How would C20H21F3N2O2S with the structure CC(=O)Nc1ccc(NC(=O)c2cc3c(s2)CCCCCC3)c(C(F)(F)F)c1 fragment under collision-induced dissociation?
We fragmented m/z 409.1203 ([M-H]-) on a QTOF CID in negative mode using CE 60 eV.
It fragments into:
small:
205.0416 [C10H6FN2O2-]	200.0340	158.0233 [C7H3F3N-]	227.0069 [C9H2F3N2O2-]
medium:
243.0383 [C10H6F3N2O2-]	120.0064	133.0209	153.0273 [C7H3F2N2-]
large:
201.0287 [C8H4F3N2O-]	165.0744 [C10H13S-]
